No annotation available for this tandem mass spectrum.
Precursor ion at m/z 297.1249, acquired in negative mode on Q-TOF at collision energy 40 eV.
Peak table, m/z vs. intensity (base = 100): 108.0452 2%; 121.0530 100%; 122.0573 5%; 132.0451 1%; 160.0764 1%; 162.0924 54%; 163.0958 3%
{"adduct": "[M-H-H2O]-", "neutral_mass": "316.1423", "precursor_ion": "C17H17N2O3-", "fragments": "121.0530 C7H7NO-", "formula": "C17H20N2O4", "rdbe": "9", "groups": "amide; pyridine; morpholine; furan", "smiles": "O1CCN(C(=O)c2cncc(OC(C)C)c2)CC1c1ccco1"}
